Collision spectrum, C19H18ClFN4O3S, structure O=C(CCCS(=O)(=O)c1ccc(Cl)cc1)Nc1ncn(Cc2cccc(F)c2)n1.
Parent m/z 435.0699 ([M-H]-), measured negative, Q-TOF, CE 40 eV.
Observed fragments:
174.963=1000 <C6H4ClO2S->
111.001=544 <C6H4Cl->
126.995=45
